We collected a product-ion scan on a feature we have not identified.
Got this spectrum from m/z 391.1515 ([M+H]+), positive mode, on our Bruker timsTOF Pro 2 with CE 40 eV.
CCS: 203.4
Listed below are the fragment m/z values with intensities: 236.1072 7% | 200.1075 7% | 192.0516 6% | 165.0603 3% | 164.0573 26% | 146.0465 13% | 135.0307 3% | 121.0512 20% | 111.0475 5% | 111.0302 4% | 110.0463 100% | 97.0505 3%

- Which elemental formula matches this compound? C20H18N6O3
- Resolved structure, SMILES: O=C(CCc1nc(-c2nnc[nH]2)no1)Nc1cccc(Oc2cccc(C)c2)c1
